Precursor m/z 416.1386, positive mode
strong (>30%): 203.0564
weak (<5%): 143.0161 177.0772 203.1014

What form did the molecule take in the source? [M+H]+
Candidate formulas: C19H21N5O4S (-0.2 ppm), C11H20ClF2N9O4 (+4.4 ppm), C24H18FN3O3 (-4.6 ppm); 87 CHNOPSFCl formulas within 5 ppm
MolecularFormula: C19H21N5O4S
Assigned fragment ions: 203.0564 C9H7N4O2+
Connectivity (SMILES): CCC(CS(=O)(=O)c1ccccc1)NC(=O)c1cnn(-c2ccc(=O)[nH]n2)c1C
Which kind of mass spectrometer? Orbitrap ID-X
Energy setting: 30% (normalized)
